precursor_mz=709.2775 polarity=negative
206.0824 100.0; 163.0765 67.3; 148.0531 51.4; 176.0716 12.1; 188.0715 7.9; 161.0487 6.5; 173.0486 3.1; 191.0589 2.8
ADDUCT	[2M-H]-
FORMULA	C20H21NO5
FRAGMENTS	206.0824 C11H12NO3-, 188.0715 C11H10NO2-, 176.0716 C10H10NO2-, 163.0765 C10H11O2-, 148.0531 C9H8O2-
SMILES	COc1ccc2c(c1)CC(C(=O)NCC(C(=O)O)c1ccccc1)CO2
INSTRUMENT	Bruker timsTOF Pro 2
COLLISION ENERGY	60 eV
CCS	259.4
